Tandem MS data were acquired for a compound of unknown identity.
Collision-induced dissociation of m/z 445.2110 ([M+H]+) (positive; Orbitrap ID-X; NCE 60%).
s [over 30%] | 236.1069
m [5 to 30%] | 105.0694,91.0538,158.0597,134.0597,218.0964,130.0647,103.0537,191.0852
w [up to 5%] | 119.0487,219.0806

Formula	C27H28N2O4
Smiles	COc1ccc(CCNC(=O)C(Cc2ccccc2)N2Cc3ccccc3C2=O)cc1OC
